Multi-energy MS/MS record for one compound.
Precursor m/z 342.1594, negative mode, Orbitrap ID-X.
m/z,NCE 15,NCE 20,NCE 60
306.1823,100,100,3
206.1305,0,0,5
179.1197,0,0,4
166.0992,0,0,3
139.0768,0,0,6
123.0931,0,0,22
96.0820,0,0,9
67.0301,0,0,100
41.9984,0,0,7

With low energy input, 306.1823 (C16H24N3O3-) is the prominent product ion; with high energy input, 67.0301 (C3H3N2-) is.
- How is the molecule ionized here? [M+Cl]-
- Assigned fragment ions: 306.1823 C16H24N3O3-; 123.0931 C7H11N2-; 67.0301 C3H3N2-
- Neutral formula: C16H25N3O3
- Structure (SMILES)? CC(C)(C)n1cc(C(=O)NC2(C(=O)O)CCCCCC2)cn1
